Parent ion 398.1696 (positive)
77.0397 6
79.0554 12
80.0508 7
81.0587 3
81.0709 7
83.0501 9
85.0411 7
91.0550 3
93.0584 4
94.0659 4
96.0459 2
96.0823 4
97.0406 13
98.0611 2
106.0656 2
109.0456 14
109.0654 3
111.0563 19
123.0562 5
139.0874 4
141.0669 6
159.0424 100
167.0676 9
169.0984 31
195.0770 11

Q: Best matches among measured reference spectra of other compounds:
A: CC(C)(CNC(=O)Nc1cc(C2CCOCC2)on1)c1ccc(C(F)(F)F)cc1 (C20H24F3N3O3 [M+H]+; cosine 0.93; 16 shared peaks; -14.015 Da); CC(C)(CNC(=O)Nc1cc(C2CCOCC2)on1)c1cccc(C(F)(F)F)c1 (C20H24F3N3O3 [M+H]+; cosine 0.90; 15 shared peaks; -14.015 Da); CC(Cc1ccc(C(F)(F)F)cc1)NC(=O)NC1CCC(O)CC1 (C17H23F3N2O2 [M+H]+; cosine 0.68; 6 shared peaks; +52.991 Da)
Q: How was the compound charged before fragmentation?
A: [M+H]+
Q: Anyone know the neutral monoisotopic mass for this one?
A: 397.1613
Q: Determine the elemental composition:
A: C19H22F3N3O3
Q: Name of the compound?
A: 3-[5-(oxan-4-yl)-1,2-oxazol-3-yl]-1-{2-[4-(trifluoromethyl)phenyl]propyl}urea
Q: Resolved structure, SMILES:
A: CC(CNC(=O)Nc1cc(C2CCOCC2)on1)c1ccc(C(F)(F)F)cc1
Q: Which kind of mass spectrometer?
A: Bruker timsTOF Pro 2
Q: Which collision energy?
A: 60 eV
Q: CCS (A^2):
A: 187.7
